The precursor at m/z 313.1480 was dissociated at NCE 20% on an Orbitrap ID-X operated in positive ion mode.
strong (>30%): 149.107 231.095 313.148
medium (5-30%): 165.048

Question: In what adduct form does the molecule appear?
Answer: [M+H]+
Question: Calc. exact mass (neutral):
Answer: 312.1409
Question: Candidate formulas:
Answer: C17H20N4S (-0.5 ppm), C15H22FN2O2P (+1.4 ppm), C18H26Cl2 (-1.4 ppm), C9H24N6O2S2 (+1.6 ppm), C14H26F2OS2 (+4.5 ppm); 16 CHNOPSFCl formulas within 5 ppm
Question: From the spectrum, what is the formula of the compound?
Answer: C17H20N4S
Question: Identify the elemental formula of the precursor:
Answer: C17H21N4S+
Question: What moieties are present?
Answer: benzene ring; piperidine; pyrazole; thiazole
Question: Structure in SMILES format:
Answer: Cc1cccc2sc(N3CCCCC3c3cnn(C)c3)nc12
